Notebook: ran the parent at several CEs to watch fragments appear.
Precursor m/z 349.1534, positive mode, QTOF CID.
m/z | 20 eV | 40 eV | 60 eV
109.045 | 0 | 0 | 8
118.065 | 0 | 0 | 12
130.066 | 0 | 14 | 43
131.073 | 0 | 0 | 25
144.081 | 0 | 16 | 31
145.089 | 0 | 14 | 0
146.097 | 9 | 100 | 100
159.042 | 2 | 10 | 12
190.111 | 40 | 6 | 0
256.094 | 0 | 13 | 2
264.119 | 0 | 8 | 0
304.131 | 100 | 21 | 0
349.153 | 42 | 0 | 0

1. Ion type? [M+H]+
2. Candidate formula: C19H19F3N2O
3. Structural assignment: N1(Cc2ccccc2C(F)(F)F)c2ccccc2C(C(N)=O)CC1C
4. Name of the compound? 2-methyl-1-{[2-(trifluoromethyl)phenyl]methyl}-1,2,3,4-tetrahydroquinoline-4-carboxamide
